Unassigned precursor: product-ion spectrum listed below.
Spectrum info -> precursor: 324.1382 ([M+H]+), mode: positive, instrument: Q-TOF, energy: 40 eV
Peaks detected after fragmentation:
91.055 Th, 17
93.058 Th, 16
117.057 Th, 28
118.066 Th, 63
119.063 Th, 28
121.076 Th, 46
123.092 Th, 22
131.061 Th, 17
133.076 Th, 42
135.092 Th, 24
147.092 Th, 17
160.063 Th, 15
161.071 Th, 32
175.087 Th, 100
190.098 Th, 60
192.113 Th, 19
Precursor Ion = C15H22N3O3S+
Fragments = 190.098 C10H12N3O+, 175.087 C10H11N2O+, 133.076 C8H9N2+, 121.076 C7H9N2+, 118.066 C8H8N+
Formula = C15H21N3O3S
Rdbe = 7
Groups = lactam, sulfonamide, pyridine
Smiles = CN1C(=O)CC(NS(=O)(=O)CCC2CC2)C1c1cccnc1
